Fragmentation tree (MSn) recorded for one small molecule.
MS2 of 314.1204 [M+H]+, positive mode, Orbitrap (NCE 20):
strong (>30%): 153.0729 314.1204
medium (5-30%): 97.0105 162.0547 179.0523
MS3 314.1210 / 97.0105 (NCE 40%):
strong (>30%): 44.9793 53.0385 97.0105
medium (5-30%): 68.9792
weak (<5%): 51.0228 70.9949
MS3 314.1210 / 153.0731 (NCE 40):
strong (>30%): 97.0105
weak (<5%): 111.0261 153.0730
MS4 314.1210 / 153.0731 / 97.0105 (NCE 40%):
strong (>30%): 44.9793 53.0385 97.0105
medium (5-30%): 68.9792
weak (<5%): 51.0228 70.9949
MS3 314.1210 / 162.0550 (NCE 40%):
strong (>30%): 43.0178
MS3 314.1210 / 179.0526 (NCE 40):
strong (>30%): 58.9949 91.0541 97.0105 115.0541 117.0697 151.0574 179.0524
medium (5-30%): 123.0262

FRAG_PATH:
C18H20NO2S+, minus C13H15NO2 gives C5H5S+
C18H20NO2S+, minus C9H7NO2 gives C9H13S+, minus C4H8 gives C5H5S+
C18H20NO2S+, minus C9H12S gives C9H8NO2+
C18H20NO2S+, minus C8H9NO gives C10H11OS+
Formula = C18H19NO2S
Smiles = CC(=O)c1cccc(NC(=O)c2csc3c2CCC(C)C3)c1
